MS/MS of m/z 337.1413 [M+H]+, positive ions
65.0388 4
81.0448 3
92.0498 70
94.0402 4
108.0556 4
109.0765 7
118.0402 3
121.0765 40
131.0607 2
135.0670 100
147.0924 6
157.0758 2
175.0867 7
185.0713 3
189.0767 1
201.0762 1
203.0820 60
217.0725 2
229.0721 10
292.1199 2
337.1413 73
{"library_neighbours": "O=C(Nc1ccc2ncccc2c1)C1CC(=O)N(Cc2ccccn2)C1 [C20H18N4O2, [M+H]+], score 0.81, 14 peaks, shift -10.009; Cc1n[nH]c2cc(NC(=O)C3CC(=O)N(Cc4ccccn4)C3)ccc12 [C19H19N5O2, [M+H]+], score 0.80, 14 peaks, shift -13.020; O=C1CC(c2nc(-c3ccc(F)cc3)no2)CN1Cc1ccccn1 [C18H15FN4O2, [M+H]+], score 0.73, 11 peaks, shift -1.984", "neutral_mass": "336.1335", "formula": "C17H16N6O2", "precursor_ion": "C17H17N6O2+", "rdbe": "13", "smiles": "O=C(Nc1ccnc2ccnn12)C1CC(=O)N(Cc2ccccn2)C1", "name": "5-oxo-N-{pyrazolo[1,5-a]pyrimidin-7-yl}-1-[(pyridin-2-yl)methyl]pyrrolidine-3-carboxamide", "instrument": "Bruker timsTOF Pro 2", "collision_energy": "stepped 20/40/60 eV", "ccs": "181.9"}
